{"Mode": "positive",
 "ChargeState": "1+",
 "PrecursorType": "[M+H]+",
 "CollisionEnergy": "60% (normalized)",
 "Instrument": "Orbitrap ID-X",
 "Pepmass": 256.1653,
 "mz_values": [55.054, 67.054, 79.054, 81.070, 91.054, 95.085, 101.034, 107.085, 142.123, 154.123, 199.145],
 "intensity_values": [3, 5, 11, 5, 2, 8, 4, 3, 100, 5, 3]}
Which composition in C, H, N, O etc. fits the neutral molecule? C12H21N3O3. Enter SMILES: CNC(=O)NCC(=O)N1CCC2(CCOCC2)C1.
